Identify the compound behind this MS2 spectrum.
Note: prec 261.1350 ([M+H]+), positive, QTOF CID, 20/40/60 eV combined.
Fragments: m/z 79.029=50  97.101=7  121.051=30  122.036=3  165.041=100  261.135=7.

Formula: C13H16N4O2
Smiles: O=c1onc(-c2ncccn2)n1CC1CCCCC1
